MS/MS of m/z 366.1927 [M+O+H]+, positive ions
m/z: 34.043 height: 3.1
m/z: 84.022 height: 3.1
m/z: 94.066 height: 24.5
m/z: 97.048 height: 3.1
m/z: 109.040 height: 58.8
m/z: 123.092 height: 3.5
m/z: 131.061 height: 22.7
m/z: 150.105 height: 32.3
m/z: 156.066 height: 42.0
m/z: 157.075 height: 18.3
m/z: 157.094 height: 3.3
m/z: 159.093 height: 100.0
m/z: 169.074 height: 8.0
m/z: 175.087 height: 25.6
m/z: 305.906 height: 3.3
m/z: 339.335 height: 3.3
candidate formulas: C20H23N5O (+0.7 ppm), C17H29F2NO2S (+5.2 ppm), C10H26F3N7OS (+9.6 ppm); 31 CHNOPSFCl formulas within 10 ppm
formula: C20H23N5O
precursor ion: C20H24N5O2+
rdbe: 12
smiles: Cn1cc(C2CCCN2C(=O)Cn2c(C3CC3)nc3ccccc32)cn1
instrument: Bruker timsTOF Pro 2
collision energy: 60 eV
ccs: 191.4
